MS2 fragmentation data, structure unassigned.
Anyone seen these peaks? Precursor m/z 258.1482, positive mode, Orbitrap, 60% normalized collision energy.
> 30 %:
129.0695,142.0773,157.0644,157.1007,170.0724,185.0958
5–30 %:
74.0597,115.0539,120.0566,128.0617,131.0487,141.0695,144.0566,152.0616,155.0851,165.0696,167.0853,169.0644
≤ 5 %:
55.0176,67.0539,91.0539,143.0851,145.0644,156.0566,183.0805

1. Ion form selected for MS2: [M+H]+
2. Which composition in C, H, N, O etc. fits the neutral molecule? C16H19NO2
3. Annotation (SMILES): CCC(=O)NCC=C1CCc2ccc3c(c21)CCO3
